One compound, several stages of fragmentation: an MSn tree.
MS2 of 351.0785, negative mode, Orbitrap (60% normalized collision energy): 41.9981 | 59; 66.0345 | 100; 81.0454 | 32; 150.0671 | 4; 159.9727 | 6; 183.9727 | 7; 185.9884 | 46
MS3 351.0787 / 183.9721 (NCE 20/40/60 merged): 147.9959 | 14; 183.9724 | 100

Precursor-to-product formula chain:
C16H17Cl2N4O-, minus C8H13N3O gives C8H4Cl2N-
Adduct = [M-H]-
Formula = C16H18Cl2N4O
Smiles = Cc1cc(C(=O)N2CCCN(c3ccc(Cl)c(Cl)c3)CC2)n[nH]1
